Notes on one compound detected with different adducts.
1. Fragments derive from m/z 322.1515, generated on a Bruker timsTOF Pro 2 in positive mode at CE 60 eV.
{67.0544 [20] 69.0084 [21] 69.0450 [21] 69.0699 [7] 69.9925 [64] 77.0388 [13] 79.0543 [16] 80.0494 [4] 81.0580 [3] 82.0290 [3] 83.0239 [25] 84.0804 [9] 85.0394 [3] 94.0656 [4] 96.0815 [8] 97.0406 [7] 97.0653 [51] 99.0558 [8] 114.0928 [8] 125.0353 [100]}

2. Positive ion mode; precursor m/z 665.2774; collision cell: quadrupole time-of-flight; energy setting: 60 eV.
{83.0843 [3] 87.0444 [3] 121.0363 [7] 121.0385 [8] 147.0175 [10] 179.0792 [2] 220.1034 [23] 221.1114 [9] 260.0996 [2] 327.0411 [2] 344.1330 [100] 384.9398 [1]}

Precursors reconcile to 321.1442 from 322.1515 as [M+H]+; 321.1441 from 665.2774 as [2M+Na]+.
1. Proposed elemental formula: C14H19N5O4
2. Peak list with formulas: from the [2M+Na]+ precursor, 344.1330 C14H19N5NaO4+, 147.0175 C5H4N2NaO2+, 121.0385 C6H5N2O+
3. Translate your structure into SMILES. Cc1noc(C(NC(=O)Nc2cc(C)on2)C2CCOCC2)n1
